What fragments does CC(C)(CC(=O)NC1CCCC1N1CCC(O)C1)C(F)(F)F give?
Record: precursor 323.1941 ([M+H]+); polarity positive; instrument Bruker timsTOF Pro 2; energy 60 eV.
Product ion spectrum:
m/z (Th)	65.0391	67.0549	77.0204	82.0659	83.0497	84.0813	85.0454	87.0611	88.0760	103.0559	105.0513	110.0605	130.0667	136.1122	150.0728	154.1234	170.0794
I(rel)	0.06	0.23	0.07	0.11	0.03	1.00	0.35	0.31	0.02	0.06	0.07	0.23	0.04	0.02	0.50	0.04	0.05
